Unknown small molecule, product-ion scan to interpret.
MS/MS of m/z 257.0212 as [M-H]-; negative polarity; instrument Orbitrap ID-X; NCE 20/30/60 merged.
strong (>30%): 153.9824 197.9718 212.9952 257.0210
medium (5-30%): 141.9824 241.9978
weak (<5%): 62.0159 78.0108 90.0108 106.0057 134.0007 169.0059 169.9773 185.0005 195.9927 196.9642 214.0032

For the [M-H]- case the neutral comes to 257.0212 + 1.0073 = 258.0285 Da.
17 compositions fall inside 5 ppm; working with C11H11ClO5 (-4.0 ppm; RDBE 6).
Main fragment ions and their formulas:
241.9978 C10H7ClO5-, loss of a methyl radical (CH3)
212.9952 C9H6ClO4-, loss of C2H4O
197.9718 C8H3ClO4-, loss of C3H7O
169.9773 C7H3ClO3-, loss of C4H7O2
153.9824 C7H3ClO2-, loss of C4H7O3
141.9824 C6H3ClO2-, loss of C5H7O3
Matched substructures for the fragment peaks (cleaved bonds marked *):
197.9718 *OC(=O)c1c(*)cc(OC)c(Cl)c1O
153.9824 *c1cc(OC)c(Cl)c(O)c1*
Which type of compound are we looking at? 2-benzopyrans
Which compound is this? 4-hydroxy-6-methoxy-7-chloromellein, C11H11ClO5, SMILES COc1cc2c(c(O)c1Cl)C(=O)OC(C)C2O.
